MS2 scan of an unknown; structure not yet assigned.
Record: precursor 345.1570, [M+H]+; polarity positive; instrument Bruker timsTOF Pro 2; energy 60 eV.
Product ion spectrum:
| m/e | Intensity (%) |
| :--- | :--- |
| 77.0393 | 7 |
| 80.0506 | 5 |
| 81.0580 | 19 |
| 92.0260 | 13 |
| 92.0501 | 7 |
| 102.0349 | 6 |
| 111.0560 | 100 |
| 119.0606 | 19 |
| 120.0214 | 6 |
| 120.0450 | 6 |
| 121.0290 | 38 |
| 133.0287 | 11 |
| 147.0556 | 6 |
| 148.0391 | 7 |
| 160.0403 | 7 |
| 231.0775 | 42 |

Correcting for [M+H]+, the parent compound comes out at 345.1570 - 1.0073 = 344.1497 Da.
Entry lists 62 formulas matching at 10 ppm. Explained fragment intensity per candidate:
C10H20N10O2S +1.7 ppm, 100%
C15H17FN8O -3.5 ppm, 100%
C17H20N4O4 +3.7 ppm, 100%
C11H21N8O3P +6.7 ppm, 100%
Rather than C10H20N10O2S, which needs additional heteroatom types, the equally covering C17H20N4O4 is selected (+3.7 ppm, RDBE 10).
Consistent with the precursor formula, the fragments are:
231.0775 C12H11N2O3+, loss of C5H10N2O
133.0287 C8H5O2+, loss of C9H16N4O2
121.0290 C7H5O2+, loss of C10H16N4O2
111.0560 C5H7N2O+, loss of C12H14N2O3
92.0501 C6H6N+, loss of C11H15N3O4
81.0580 C5H7N+, loss of C12H14N3O4
77.0393 C6H5+, loss of C11H16N4O4; phenyl
Assign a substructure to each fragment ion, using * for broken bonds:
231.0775 *C(=O)c1ccc(OCc2noc(CC)n2)cc1
133.0287 *COc1ccc(C(*)=O)cc1
121.0290 *Oc1ccc(C(*)=O)cc1
111.0560 *Cc1noc(CC)n1
Record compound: 4-[(5-ethyl-1,2,4-oxadiazol-3-yl)methoxy]-N-(1-methyl-2-oxopyrrolidin-3-yl)benzamide [C17H20N4O4] CCc1nc(COc2ccc(C(=O)NC3CCN(C)C3=O)cc2)no1
Other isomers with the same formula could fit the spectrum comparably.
